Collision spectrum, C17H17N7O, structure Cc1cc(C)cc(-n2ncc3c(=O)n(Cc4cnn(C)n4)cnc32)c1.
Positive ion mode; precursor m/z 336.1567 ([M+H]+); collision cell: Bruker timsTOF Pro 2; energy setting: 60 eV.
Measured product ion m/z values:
mass: 96.056,69.046,186.102,214.098,159.092,171.079
height: 1000,55,47,37,36,23
label: C4H6N3+,-,-,-,-,-
CCS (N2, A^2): 184.6
